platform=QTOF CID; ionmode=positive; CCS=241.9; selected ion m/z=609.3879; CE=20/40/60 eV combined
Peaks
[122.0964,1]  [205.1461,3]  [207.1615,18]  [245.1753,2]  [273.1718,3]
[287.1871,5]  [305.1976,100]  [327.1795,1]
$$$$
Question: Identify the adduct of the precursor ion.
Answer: [2M+H]+
Question: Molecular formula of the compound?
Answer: C16H24N4O2
Question: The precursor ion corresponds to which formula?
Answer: C32H49N8O4+
Question: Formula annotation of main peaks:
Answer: 305.1976 C16H25N4O2+, 287.1871 C16H23N4O+, 273.1718 C15H21N4O+, 207.1615 C11H19N4+, 205.1461 C11H17N4+
Question: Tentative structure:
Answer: COC1CC1C(=O)N1CCC(c2nnc3n2CCCC3)CC1
